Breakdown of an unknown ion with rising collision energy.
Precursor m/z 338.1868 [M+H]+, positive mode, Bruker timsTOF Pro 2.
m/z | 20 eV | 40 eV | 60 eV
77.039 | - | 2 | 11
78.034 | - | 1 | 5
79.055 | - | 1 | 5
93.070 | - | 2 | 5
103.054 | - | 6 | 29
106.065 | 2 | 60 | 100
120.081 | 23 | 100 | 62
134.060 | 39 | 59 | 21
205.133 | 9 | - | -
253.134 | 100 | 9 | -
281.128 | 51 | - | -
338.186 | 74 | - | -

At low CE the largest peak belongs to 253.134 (C16H17N2O+); by high CE, 106.065 (C7H8N+) is largest.
What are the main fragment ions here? 281.128 C17H17N2O2+, 253.134 C16H17N2O+, 134.060 C8H8NO+, 120.081 C8H10N+, 106.065 C7H8N+, 103.054 C8H7+, 77.039 C6H5+
What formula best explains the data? C20H23N3O2
Annotated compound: N-cyclopropyl-3-phenyl-2-[3-(pyridin-4-yl)propanamido]propanamide
Enter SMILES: O=C(CCc1ccncc1)NC(Cc1ccccc1)C(=O)NC1CC1
